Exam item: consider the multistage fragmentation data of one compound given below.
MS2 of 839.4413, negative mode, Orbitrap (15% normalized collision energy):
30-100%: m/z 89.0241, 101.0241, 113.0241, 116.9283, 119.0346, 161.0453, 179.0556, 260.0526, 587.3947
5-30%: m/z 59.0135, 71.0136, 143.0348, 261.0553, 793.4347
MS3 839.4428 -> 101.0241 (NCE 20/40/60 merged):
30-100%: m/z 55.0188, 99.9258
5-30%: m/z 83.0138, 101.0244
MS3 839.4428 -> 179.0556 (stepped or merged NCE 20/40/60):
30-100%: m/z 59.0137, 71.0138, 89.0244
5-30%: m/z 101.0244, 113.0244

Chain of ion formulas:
C43H67O16- -(C39H62O13)-> C4H5O3-
C43H67O16- -(C37H56O10)-> C6H11O6-
Adduct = [M+HCOO]-
Formula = C42H66O14
Np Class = Terpenoids > Triterpenoids
Smiles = CC1CCC2(C(=O)OC3OC(CO)C(O)C(O)C3O)CCC3(C(=O)O)C(=CCC4C5(C)CCC(OC6OC(C)C(O)C(O)C6O)C(C)(C)C5CCC43C)C2C1C
Name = Quinovic acid 3-O-(6-deoxy-beta-D-glucopyranoside) 28-O-beta-D-glucopyranosyl ester
